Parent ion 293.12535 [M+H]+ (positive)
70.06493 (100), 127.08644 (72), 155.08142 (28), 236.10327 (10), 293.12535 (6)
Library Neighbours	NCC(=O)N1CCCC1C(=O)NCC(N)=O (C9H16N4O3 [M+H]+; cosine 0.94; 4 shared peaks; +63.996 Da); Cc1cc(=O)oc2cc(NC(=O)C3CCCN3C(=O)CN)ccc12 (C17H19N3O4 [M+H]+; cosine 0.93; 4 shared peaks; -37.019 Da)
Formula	C13H16N4O4
Fragments	236.10327 C11H14N3O3+; 155.08142 C7H11N2O2+; 127.08644 C6H11N2O+; 70.06493 C4H8N+
Diagnostic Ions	70.06493 = pyrrolinium (proline/pyrrolidine immonium)
Groups	amide; primary amine; nitro; benzene ring; pyrrolidine
Smiles	NCC(=O)N1CCCC1C(=O)Nc1ccc([N+](=O)[O-])cc1
Instrument	Orbitrap ID-X
Collision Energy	NCE 15/20/60 merged
